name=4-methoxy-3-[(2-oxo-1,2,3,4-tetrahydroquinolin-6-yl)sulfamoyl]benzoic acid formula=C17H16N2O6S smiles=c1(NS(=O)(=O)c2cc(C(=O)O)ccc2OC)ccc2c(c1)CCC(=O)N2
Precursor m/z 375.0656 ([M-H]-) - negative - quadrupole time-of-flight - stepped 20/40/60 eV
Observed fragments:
77.0407 71
105.0347 38
107.0510 115
121.0297 373
133.0400 20
151.0392 36
159.0562 48
160.0638 58
161.0722 999
171.0123 571
215.0024 446
375.0659 772
